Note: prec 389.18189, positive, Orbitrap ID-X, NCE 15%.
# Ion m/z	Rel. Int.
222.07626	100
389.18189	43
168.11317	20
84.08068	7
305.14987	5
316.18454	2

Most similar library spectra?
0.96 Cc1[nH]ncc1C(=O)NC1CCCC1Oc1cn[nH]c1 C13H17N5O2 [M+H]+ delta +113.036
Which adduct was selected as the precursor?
[M+H]+
Formula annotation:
C19H24N4O5
Which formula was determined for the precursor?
C19H25N4O5+
For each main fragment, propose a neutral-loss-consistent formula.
222.07626 C11H12NO4+, 168.11317 C8H14N3O+, 84.08068 C5H10N+
double_bond_equivalents:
10
Best-matching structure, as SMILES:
C1CCN(C(=O)CCN2C(=O)C3C4CCC(O4)C3C2=O)C(c2nc(C)no2)C1
